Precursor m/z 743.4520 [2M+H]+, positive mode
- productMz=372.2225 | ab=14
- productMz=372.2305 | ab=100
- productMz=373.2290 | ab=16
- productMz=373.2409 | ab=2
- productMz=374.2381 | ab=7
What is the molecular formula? C21H29N3O3. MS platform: Bruker timsTOF Pro 2. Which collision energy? 20 eV.
